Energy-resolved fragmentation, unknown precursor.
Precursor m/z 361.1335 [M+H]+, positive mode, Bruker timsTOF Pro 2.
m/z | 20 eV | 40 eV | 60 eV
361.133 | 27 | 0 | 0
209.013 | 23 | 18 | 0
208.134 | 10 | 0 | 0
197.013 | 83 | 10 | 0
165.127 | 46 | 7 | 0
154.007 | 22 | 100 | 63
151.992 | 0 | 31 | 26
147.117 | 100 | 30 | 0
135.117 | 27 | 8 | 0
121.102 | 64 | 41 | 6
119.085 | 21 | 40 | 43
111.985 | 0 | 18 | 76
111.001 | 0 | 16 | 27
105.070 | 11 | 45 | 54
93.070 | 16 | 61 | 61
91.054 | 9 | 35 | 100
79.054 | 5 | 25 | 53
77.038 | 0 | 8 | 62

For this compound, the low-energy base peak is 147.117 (C11H15+) and the high-energy base peak is 91.054 (C7H7+).
Q: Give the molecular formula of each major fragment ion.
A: 209.013 C7H5N4O2S+; 208.134 C12H18NO2+; 197.013 C6H5N4O2S+; 165.127 C11H17O+; 154.007 C5H4N3OS+; 151.992 C5H2N3OS+; 147.117 C11H15+; 135.117 C10H15+
Q: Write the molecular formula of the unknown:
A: C17H20N4O3S
Q: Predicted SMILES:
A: O=C(c1nnc(-c2cscn2)o1)N1CC2(CCC2)C1C1CCOCC1
